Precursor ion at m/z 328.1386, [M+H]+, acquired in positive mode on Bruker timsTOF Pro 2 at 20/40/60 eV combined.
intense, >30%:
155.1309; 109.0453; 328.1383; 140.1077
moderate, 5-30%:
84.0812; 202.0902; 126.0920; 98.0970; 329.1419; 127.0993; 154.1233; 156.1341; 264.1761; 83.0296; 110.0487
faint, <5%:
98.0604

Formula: C16H22FNO3S. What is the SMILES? CC1CCN(C(=O)C(C)S(=O)(=O)Cc2cccc(F)c2)CC1.
